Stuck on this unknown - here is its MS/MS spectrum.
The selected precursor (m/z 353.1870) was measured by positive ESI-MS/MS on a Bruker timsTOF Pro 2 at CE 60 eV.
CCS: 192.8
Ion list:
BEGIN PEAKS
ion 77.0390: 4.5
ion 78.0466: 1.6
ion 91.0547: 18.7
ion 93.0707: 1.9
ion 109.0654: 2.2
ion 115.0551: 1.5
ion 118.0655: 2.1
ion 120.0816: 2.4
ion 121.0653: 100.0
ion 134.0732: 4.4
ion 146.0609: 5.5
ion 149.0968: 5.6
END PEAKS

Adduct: [M+H]+
Neutral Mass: 352.1787
Precursor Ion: C21H25N2O3+
Fragments: 149.0968 C10H13O+; 121.0653 C8H9O+; 91.0547 C7H7+
Diagnostic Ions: 91.0547 = benzyl/tropylium; 77.0390 = phenyl
Formula: C21H24N2O3
Rdbe: 11
Groups: amide; methoxy; benzene ring
Smiles: C(=O)(NC(CC)c1ccc(OC)cc1)c1ccc2c(c1)CCN2C(C)=O
Name: 1-acetyl-N-[1-(4-methoxyphenyl)propyl]-2,3-dihydro-1H-indole-5-carboxamide
